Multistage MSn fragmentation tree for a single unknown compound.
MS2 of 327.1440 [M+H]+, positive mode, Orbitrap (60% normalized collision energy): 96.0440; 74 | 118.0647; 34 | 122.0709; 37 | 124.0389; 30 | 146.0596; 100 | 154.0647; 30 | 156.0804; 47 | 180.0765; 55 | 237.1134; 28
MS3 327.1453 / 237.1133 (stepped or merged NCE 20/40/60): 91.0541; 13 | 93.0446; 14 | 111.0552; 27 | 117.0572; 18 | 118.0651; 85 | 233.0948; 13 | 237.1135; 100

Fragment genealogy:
C17H19N4O3+, minus C3H6O3 gives C14H13N4+
Neutral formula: C17H18N4O3
Compound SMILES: Cc1cc(C(=O)O)nc(N2CCCC(C(=O)c3ccccn3)C2)n1
